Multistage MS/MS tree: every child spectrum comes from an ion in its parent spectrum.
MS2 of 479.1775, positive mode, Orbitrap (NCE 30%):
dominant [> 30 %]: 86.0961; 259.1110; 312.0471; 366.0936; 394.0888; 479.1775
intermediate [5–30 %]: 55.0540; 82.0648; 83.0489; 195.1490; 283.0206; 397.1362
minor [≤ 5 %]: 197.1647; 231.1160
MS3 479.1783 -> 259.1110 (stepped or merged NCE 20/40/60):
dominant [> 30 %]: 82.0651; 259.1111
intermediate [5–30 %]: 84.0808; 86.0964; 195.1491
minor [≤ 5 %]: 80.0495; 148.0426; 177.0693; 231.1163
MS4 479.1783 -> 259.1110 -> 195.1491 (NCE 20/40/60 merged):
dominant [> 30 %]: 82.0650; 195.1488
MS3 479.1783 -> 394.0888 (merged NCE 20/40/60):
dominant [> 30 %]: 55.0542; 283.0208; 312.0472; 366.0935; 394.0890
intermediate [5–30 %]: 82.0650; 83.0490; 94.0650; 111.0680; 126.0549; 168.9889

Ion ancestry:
C22H31N4O4S2+ -(C11H12N2OS)-> C11H19N2O3S+ -(O2S)-> C11H19N2O+
C22H31N4O4S2+ -(C5H11N)-> C17H20N3O4S2+
Question: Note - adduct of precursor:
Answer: [M+H]+
Question: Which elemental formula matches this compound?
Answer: C22H30N4O4S2
Question: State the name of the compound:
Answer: 1-{[5-(5-CYCLOBUTYL-1,2,4-OXADIAZOL-3-YL)-2-METHYLTHIOPHEN-3-YL]SULFONYL}-4-(PIPERIDINE-1-CARBONYL)PIPERIDINE
Question: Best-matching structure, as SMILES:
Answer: C1(c2nc(-c3cc(S(=O)(=O)N4CCC(C(=O)N5CCCCC5)CC4)c(C)s3)no2)CCC1
